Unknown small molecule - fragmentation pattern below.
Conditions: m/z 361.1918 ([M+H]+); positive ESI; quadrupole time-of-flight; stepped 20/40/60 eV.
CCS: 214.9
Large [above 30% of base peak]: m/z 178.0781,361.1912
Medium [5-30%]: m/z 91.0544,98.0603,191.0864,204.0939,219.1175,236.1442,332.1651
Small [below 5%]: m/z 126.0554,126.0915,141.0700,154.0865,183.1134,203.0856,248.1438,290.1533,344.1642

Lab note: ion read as [M+H]+, so M = 361.1918 - 1.0073 = 360.1845 Da.
58 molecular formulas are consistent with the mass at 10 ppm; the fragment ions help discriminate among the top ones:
C14H26FN6O2P +1.8 ppm, 96%
C23H24N2O2 +2.1 ppm, 100%
C13H25FN8OS -3.0 ppm, 80%
C13H22F2N8O2 +3.2 ppm, 92%
C16H21FN8O +6.4 ppm, 94%
Most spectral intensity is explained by C23H24N2O2; it sits at +2.1 ppm with RDBE 13.
Major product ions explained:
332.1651 C22H22NO2+, loss of CH3N
219.1175 C17H15+, loss of C6H10N2O2
204.0939 C16H12+, loss of C7H13N2O2
191.0864 C15H11+, loss of C8H14N2O2
178.0781 C14H10+, loss of C9H15N2O2
98.0603 C5H8NO+, loss of C18H17NO
91.0544 C7H7+, loss of C16H18N2O2; benzyl/tropylium
Possible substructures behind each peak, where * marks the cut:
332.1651 *C(=O)CCC(*)C(=O)NCC1CC2c3ccccc3C1c1ccccc12
219.1175 *CC1CC2c3ccccc3C1c1ccccc12
204.0939 *C1CC2c3ccccc3C1c1ccccc12
191.0864 *CC1c2ccccc2C(*)c2ccccc21
The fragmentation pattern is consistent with O=C1CCC(C(=O)NCC2CC3c4ccccc4C2c2ccccc23)CN1, formula C23H24N2O2.
